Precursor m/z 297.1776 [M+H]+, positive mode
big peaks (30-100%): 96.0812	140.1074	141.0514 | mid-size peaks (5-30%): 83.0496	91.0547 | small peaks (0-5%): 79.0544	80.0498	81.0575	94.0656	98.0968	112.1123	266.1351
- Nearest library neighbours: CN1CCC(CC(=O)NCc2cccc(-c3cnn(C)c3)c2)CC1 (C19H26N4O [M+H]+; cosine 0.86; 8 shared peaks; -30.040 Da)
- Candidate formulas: C16H22F2N2O (+1.0 ppm), C11H20N8O2 (-2.0 ppm), C16H25FN2S (-6.5 ppm), C10H25ClN6O2 (-8.2 ppm); 18 CHNOPSFCl formulas within 10 ppm
- Neutral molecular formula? C16H22F2N2O
- Major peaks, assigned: 141.0514 C8H7F2+, 140.1074 C8H14NO+, 96.0812 C6H10N+, 91.0547 C7H7+, 83.0496 C5H7O+
- Translate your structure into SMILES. CN1CCC(CC(=O)NC(c2ccccc2)C(F)F)CC1
- MS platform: Bruker timsTOF Pro 2
- Collision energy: 40 eV
- CCS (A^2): 169.3
